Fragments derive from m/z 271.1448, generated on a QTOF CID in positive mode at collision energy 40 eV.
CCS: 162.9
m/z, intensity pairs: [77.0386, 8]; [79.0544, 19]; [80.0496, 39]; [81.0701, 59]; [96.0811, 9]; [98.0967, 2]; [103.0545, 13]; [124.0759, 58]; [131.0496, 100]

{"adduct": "[M+H]+", "diagnostic_ions": "77.0386 = phenyl", "formula": "C16H18N2O2", "rdbe": "9", "smiles": "c1ccc2occ(CNC(=O)N3CC4CCC3C4)c2c1", "name": "N-[(1-benzofuran-3-yl)methyl]-2-azabicyclo[2.2.1]heptane-2-carboxamide"}
